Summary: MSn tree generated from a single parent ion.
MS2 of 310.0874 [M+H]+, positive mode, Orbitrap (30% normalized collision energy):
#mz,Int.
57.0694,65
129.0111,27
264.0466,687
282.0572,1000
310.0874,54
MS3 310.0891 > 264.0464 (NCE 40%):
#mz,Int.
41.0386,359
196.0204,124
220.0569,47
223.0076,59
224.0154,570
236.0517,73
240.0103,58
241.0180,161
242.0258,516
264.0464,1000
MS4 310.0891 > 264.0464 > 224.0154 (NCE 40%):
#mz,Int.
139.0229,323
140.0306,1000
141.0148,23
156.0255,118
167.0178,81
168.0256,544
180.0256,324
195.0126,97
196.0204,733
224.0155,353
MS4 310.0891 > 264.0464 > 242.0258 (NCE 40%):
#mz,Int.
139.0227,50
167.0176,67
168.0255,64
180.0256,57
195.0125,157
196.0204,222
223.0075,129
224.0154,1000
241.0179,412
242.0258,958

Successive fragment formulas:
C15H14F2NO4+ -(C2H6O)-> C13H8F2NO3+ -(C3H4)-> C10H4F2NO3+
C15H14F2NO4+ -(C2H6O)-> C13H8F2NO3+ -(FH3)-> C13H5FNO3+
- Formula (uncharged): C15H13F2NO4
- Class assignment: Quinolines and derivatives / Quinolones and derivatives
- Proposed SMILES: CCOC(=O)c1cn2c3c(c(F)c(F)cc3c1=O)OCC2C
